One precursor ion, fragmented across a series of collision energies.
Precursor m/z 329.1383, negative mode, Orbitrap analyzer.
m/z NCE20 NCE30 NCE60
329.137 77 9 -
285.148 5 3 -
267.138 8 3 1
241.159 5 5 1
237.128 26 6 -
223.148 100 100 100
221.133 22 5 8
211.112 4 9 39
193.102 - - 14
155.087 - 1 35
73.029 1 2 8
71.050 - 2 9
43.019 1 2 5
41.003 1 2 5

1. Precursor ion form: [M-H]-
2. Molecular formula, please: C19H22O5
3. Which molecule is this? Gibberellin A7
4. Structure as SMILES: C=C1CC23CC1CCC2C12C=CC(O)C(C)(C(=O)O1)C2C3C(=O)O
